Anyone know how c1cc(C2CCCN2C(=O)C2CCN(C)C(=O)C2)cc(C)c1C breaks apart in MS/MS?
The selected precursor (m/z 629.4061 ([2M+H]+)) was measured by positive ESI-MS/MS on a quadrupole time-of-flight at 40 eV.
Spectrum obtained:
|mz|Abund|annotation|
|:---|:---|:---|
|315.207|100|C19H27N2O2+|
|140.071|8|C7H10NO2+|
|159.118|6|C12H15+|
